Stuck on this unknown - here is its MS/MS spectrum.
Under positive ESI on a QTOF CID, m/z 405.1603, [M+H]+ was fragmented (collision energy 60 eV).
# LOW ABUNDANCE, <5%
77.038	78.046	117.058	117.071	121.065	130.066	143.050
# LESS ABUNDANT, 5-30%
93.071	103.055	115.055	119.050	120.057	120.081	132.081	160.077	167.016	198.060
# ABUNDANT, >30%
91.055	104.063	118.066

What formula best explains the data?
C19H24N4O4S
Can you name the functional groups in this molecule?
amide, sulfonamide, urea, benzene ring
Structure, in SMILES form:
CNS(=O)(=O)Cc1ccc(CNC(=O)CNC(=O)NCc2ccccc2)cc1
